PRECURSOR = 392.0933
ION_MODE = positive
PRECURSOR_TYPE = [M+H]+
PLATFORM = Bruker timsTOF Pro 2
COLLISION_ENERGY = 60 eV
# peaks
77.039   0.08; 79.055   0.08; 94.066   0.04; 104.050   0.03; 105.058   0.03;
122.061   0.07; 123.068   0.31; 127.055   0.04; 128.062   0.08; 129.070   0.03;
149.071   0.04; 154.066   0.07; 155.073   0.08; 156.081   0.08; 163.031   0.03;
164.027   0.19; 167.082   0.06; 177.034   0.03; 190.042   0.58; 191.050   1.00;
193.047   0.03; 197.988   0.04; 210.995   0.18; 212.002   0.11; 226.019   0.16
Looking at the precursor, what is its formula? C19H20Cl2N3O2+. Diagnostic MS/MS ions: 77.039 = phenyl. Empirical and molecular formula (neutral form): C19H19Cl2N3O2. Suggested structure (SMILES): CCc1cc(C(=O)NCCc2c(C)[nH]c3c(Cl)ccc(Cl)c23)cc(=O)[nH]1.
